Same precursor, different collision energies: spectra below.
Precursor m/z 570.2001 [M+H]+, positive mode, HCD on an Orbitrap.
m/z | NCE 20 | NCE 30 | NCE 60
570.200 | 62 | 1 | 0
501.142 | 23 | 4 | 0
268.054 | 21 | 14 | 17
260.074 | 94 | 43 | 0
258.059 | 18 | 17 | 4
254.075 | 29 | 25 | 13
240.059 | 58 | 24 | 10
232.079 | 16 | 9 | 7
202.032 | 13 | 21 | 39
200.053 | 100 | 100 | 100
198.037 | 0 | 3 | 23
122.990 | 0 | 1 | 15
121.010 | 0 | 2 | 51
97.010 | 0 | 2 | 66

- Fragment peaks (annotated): 501.142 C27H25N4O2S2+, 268.054 C14H10N3OS+, 260.074 C14H14NO2S+, 258.059 C14H12NO2S+, 254.075 C14H12N3S+, 240.059 C13H10N3S+, 232.079 C13H14NOS+, 202.032 C11H8NOS+
- State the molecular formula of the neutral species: C31H31N5O2S2
- Class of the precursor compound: Benzene and substituted derivatives / Anilides
- Please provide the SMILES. COCCCc1sc(-c2ccccc2)nc1C(=O)Nc1ccccc1-c1nc2cc(CN3CCCC3)cnc2s1
